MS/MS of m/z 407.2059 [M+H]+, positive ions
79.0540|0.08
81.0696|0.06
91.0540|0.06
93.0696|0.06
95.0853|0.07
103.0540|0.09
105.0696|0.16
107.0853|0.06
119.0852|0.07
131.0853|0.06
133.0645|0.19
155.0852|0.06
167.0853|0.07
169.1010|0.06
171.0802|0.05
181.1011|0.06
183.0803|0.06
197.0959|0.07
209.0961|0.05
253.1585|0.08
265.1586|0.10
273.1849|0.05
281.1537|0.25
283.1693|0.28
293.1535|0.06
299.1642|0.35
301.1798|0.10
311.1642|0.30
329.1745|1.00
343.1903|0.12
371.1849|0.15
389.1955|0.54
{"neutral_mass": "406.1992", "formula": "C22H30O7", "fragments": "389.1955 C22H29O6+, 329.1745 C20H25O4+, 299.1642 C19H23O3+", "class": "Lipids and lipid-like molecules > Prenol lipids", "np_class": "Terpenoids / Diterpenoids", "name": "Lasiokaurin", "smiles": "C=C1C(=O)C23C(O)C1CCC2C12COC3(O)C(O)C1C(C)(C)CCC2OC(C)=O", "main_family": "Lamiaceae", "instrument": "Orbitrap ID-X, MSn scans merged into one pseudo-MS2", "collision_energy": "NCE 15/20/40/60 merged"}
